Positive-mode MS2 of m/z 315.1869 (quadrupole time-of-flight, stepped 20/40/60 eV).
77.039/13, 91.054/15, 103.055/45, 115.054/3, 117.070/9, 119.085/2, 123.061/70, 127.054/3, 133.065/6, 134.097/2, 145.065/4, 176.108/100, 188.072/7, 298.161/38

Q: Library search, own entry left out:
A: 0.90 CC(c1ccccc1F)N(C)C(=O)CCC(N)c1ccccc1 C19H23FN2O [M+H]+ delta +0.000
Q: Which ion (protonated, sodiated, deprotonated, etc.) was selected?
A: [M+H]+
Q: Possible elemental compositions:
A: C19H23FN2O (+0.6 ppm), C11H27FN4O3S (+2.7 ppm), C15H29ClF2O2 (-8.9 ppm); 23 CHNOPSFCl formulas within 10 ppm
Q: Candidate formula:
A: C19H23FN2O
Q: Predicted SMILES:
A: C(CC(N)c1ccccc1)C(=O)N(C)C(C)c1ccc(F)cc1
